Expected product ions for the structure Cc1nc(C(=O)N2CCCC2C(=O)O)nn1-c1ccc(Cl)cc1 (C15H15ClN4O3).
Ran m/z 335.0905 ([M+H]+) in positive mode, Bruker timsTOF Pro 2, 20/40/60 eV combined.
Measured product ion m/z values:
220.028=100.0 = C10H7ClN3O+; 289.085=41.9 = C14H14ClN4O+; 335.091=41.6 = C15H16ClN4O3+; 151.007=41.0; 99.000=19.2; 111.000=12.7 = C6H4Cl+; 70.066=2.8 = C4H8N+; 139.006=2.7; 238.038=2.1
